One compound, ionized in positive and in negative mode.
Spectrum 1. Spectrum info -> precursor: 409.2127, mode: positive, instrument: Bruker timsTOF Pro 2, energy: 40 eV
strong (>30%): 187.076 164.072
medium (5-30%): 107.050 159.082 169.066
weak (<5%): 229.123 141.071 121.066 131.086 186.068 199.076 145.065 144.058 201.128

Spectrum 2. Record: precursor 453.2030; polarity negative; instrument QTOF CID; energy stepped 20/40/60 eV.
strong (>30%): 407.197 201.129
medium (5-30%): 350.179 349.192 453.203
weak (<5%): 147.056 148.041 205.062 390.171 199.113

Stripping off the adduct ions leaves 408.2054 from 409.2127 as [M+H]+; 408.2048 from 453.2030 as [M+HCOO]-.
Formula	C24H28N2O4
Fragments	from the [M+HCOO]- precursor, 407.197 C24H27N2O4-; 350.179 C22H24NO3-; 349.192 C22H25N2O2-; 201.129 C14H17O-
Smiles	CC(C)c1ccc2c(c1)C1(CCO2)CC1C(=O)NCc1cccc(OCC(N)=O)c1
